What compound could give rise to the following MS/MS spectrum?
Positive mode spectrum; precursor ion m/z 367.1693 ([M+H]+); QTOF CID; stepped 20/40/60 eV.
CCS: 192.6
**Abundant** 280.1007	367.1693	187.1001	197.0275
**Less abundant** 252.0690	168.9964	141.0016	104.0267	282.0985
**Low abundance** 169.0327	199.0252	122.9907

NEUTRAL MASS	366.1613
PRECURSOR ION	C18H27N2O4S+
NEUTRAL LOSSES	C4H9NO (morpholine) to 280.1007
FORMULA	C18H26N2O4S
RDBE	7
SMILES	S(=O)(=O)(CC)c1cccc(C(=O)N2CCCC2CN2CCOCC2)c1
